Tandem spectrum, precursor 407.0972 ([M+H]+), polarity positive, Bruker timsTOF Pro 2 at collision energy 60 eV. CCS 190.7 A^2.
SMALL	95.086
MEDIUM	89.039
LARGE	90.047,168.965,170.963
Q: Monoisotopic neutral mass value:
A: 406.0892
Q: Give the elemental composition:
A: C19H23BrN2O3
Q: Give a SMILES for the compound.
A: CN(Cc1ccc(Br)cc1)C(=O)CN1C(=O)CC2(CCCCC2)C1=O
